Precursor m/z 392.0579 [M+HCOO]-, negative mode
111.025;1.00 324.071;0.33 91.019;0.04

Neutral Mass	347.0608
Candidate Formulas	C20H10FNO4 (+0.9 ppm), C15H14ClN5OS (-3.1 ppm), C9H13ClF3N5O4 (-3.2 ppm), C10H17ClF2N3O4P (-4.7 ppm), C18H15F2NS2 (-4.9 ppm); 51 CHNOPSFCl formulas within 5 ppm
Formula	C15H14ClN5OS
Smiles	O=C(c1ccsc1)N1CCN(c2nnc3ccc(Cl)cn23)CC1
Name	1-{6-CHLORO-[1,2,4]TRIAZOLO[4,3-A]PYRIDIN-3-YL}-4-(THIOPHENE-3-CARBONYL)PIPERAZINE
Instrument	Orbitrap ID-X, MSn scans merged into one pseudo-MS2
Collision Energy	stepped or merged NCE 15/20/40/60
